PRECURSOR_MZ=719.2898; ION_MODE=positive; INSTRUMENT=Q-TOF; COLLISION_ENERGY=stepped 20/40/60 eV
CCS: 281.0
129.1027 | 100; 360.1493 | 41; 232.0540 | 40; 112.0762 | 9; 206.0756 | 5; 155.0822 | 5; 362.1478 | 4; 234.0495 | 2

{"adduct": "[2M+H]+", "neutral_mass": "359.1416", "formula": "C17H21N5O2S", "fragments": "232.0540 C11H10N3OS+, 206.0756 C10H12N3S+, 129.1027 C6H13N2O+, 112.0762 C6H10NO+", "groups": "lactam; urea; benzene ring", "smiles": "Cc1cc(C)cc(-c2nnc(NC(=O)NC3CCC(=O)N(C)C3)s2)c1"}
